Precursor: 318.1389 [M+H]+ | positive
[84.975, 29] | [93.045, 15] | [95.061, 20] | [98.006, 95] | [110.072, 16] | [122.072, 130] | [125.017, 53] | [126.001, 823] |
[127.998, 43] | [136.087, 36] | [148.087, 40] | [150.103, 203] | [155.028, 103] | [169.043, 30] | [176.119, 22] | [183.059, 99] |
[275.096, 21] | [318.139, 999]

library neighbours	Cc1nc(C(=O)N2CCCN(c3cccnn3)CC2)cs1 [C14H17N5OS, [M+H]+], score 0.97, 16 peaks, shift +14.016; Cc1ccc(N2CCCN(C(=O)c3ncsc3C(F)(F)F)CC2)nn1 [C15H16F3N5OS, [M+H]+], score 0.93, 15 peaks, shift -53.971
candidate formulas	C15H19N5OS (+1.9 ppm), C11H24FNO6S (+2.5 ppm), C11H25ClFN3O2S (-7.5 ppm), C15H16FN5O2 (+8.9 ppm); 40 CHNOPSFCl formulas within 10 ppm
formula	C15H19N5OS
precursor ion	C15H20N5OS+
fragments	150.103 C8H12N3+; 126.001 C5H4NOS+; 122.072 C6H8N3+
smiles	Cc1ccc(N2CCCN(C(=O)c3csc(C)n3)CC2)nn1
instrument	Bruker timsTOF Pro 2
collision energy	stepped 20/40/60 eV
ccs	167.7
